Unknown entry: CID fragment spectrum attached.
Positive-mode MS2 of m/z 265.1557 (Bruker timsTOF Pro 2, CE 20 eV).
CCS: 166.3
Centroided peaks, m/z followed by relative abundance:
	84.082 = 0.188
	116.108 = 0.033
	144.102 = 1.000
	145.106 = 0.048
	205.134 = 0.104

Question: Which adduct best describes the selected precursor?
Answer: [M+H]+
Question: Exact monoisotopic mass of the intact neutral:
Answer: 264.1474
Question: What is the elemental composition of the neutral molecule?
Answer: C14H20N2O3
Question: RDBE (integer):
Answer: 6
Question: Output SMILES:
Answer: CCC(NC(C)C(=O)Nc1ccccc1)C(=O)OC
